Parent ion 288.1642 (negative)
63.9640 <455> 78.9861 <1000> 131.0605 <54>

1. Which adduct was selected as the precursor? [M-H]-
2. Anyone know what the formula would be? C14H27NO3S
3. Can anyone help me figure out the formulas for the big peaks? 78.9861 CH3O2S-, 63.9640 O2S-
4. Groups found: amide; sulfone
5. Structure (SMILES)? CCC(CC)(CC)NC(=O)CS(=O)(=O)C1CCCC1
6. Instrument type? Bruker timsTOF Pro 2
7. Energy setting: 60 eV
8. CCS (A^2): 169.4
